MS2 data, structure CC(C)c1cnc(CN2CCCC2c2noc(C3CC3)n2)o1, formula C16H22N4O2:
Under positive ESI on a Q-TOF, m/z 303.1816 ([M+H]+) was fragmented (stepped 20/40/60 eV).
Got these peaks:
69.034/5  70.065/10(C4H8N+)  79.054/3  80.049/4(C5H6N+)  81.057/4(C5H7N+)  82.065/12(C5H8N+)  94.065/5(C6H8N+)  96.081/7(C6H10N+)
124.076/56(C7H10NO+)  192.114/16(C10H14N3O+)  193.134/100(C11H17N2O+)  303.183/3(C16H23N4O2+)
